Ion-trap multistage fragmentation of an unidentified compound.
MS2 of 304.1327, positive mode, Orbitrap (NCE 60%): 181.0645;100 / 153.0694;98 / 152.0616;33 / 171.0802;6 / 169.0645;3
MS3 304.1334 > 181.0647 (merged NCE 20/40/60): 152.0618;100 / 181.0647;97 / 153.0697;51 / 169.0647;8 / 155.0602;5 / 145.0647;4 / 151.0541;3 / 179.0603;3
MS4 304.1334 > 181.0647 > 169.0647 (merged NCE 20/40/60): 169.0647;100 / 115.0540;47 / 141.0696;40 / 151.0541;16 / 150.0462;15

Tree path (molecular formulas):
C20H18NO2+ -(C7H9NO)-> C13H9O+ -(C)-> C12H9O+
Adduct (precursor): [M+H-H2O]+. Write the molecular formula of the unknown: C20H19NO3. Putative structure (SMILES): CC(O)(CNC(=O)c1ccc(-c2ccccc2)cc1)c1ccco1.
